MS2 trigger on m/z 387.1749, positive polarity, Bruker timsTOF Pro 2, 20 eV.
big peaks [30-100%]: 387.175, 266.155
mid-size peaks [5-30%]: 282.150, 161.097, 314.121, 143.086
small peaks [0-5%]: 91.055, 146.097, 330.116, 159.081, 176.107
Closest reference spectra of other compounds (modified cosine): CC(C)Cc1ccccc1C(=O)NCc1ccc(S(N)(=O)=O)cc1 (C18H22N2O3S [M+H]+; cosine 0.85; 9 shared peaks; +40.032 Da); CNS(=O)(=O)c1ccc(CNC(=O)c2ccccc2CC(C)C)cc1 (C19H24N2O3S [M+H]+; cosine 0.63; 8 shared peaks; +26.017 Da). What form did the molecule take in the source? [M+H]+. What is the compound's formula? C21H26N2O3S. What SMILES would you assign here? CC(C)Cc1ccccc1C(=O)NCc1ccc(S(=O)(=O)NC2CC2)cc1.
